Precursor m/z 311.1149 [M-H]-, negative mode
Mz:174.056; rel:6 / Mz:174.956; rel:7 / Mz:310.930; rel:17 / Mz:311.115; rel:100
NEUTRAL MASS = 312.1222
FORMULA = C16H16N4O3
FRAGMENTS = 174.056 C10H8NO2-
SMILES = COc1ccc2c(=O)c(C(=O)NCCc3cnc[nH]3)c[nH]c2c1
INSTRUMENT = Orbitrap ID-X
COLLISION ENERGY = NCE 20%
